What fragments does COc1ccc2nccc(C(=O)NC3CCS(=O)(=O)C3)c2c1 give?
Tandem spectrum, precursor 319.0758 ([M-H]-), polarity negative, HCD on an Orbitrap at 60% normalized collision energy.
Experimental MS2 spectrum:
<pre>
41.9980,21;
57.9751,5;
63.9619,100;
64.9697,4;
78.9853,47;
96.0448,4;
128.0499,17;
143.0368,5;
158.0604,13
</pre>
